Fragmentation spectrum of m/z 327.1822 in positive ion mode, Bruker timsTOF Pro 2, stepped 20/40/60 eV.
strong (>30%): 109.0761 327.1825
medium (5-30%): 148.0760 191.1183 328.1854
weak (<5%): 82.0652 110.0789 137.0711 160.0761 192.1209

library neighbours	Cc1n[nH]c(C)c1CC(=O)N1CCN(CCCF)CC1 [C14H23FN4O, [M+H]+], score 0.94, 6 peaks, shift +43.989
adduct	[M+H]+
formula	C18H22N4O2
fragments	191.1183 C11H15N2O+, 148.0760 C9H10NO+, 109.0761 C6H9N2+
smiles	CC(C(=O)N1CC2CC(C1)c1cccc(=O)n1C2)c1cnn(C)c1
name	(1R,9S)-11-[2-(1-methyl-1H-pyrazol-4-yl)propanoyl]-7,11-diazatricyclo[7.3.1.0,2,7]trideca-2,4-dien-6-one
